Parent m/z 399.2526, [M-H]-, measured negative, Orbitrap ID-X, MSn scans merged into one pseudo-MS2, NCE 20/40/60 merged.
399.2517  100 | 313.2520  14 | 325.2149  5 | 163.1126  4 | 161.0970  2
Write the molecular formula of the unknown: C25H36O4
Which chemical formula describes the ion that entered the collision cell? C25H35O4-
Biosynthetic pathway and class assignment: Terpenoids > Triterpenoids > Cucurbitane triterpenoids
SMILES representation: CC(C(=O)O)C1CCC2(C)C3C(=O)C=C4C(CCC(=O)C4(C)C)C3(C)CCC12C
